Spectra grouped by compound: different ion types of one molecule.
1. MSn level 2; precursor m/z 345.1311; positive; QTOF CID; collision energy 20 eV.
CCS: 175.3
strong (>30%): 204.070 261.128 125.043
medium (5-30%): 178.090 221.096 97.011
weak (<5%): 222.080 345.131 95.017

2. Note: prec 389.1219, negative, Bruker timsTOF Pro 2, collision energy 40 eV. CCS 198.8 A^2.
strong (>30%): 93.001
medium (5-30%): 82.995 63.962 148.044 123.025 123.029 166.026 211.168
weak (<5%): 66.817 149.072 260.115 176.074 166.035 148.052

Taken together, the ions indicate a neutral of 344.1238 from 345.1311 as [M+H]+; 344.1237 from 389.1219 as [M+HCOO]-.
Neutral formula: C15H24N2O3S2
Key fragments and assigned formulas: from the [M+HCOO]- precursor, 176.074 C7H14NO2S-; 148.044 C5H10NO2S-; 93.001 C2H5O2S-; 82.995 C4H3S-; 63.962 O2S-
What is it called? 4-(ethanesulfonyl)-N-[1-(thiophen-2-yl)propyl]piperidine-1-carboxamide
Deduced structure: CCC(NC(=O)N1CCC(S(=O)(=O)CC)CC1)c1cccs1
